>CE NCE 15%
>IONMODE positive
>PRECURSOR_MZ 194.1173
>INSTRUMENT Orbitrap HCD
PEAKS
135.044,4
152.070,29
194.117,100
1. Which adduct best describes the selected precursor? [M+H-H2O]+
2. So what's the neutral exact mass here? 211.1208
3. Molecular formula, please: C11H17NO3
4. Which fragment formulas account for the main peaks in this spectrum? 152.070 C8H10NO2+; 135.044 C8H7O2+
5. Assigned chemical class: Benzenediols
6. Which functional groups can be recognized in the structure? phenol, alcohol, secondary amine, benzene ring
7. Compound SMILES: CC(C)NCC(O)c1ccc(O)c(O)c1
8. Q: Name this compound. Isoproterenol
